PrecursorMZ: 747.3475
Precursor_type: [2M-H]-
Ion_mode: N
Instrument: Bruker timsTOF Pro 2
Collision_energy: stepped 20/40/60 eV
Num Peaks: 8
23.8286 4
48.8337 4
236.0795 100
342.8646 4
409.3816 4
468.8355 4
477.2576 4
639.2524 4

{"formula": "C19H26N4O2S"}
